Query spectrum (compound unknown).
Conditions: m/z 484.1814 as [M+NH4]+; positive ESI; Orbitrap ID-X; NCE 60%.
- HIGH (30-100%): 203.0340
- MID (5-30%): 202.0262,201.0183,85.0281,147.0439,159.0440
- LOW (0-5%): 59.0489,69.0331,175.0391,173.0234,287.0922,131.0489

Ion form [M+NH4]+; neutral M computed as 484.1814 - 18.0338 = 466.1476.
Even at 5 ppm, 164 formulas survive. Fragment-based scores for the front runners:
C24H29ClFO4P -0.1 ppm, 100%
C22H26O11 +0.1 ppm, 100%
C17H23N8O6P -0.5 ppm, 100%
C16H19FN10O6 +0.6 ppm, 100%
C23H25ClF2N2O4 +1.0 ppm, 100%
Tie-break: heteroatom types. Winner C22H26O11 (+0.1 ppm, RDBE 10); runner-up C17H23N8O6P needs more element kinds.
Fragment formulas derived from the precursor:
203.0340 C11H7O4+, loss of C11H23NO7
202.0262 C11H6O4+, loss of C11H24NO7
201.0183 C11H5O4+, loss of C11H25NO7
159.0440 C10H7O2+, loss of C12H23NO9
85.0281 C4H5O2+, loss of C18H25NO9
69.0331 C4H5O+, loss of C18H25NO10
59.0489 C3H7O+, loss of C19H23NO10
Assign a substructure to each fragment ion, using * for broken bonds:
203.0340 *Oc1c2ccoc2cc2oc(=O)ccc12
202.0262 *Oc1c2ccoc2cc2oc(=O)ccc12
201.0183 *Oc1c2ccoc2cc2oc(=O)ccc12
85.0281 *OC(C)(C)C(*)O
Classification: Furanocoumarins
Occurs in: Prangos pabularia
Pretty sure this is CC(C)(OC1OC(CO)C(O)C(O)C1O)C(O)COc1c2ccoc2cc2oc(=O)ccc12 - formula checks out as C22H26O11.
